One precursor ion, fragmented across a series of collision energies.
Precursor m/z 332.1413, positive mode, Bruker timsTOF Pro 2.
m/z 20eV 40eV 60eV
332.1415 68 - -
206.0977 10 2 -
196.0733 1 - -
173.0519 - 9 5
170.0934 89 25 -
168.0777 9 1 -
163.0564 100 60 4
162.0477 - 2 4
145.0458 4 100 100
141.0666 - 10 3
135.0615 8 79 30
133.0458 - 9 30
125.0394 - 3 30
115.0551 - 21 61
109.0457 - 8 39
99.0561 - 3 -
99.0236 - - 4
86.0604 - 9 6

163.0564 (C10H8FO+) rules the low-energy spectrum, and 145.0458 (C10H6F+) rules the high-energy one.
ADDUCT: [M+H]+
FRAGMENTS: 163.0564 C10H8FO+, 145.0458 C10H6F+, 135.0615 C9H8F+, 133.0458 C9H6F+, 109.0457 C7H6F+
FORMULA: C17H18FN3O3
SMILES: Cc1nnc(C2CN(C(=O)C3CC3c3ccccc3F)CCO2)o1
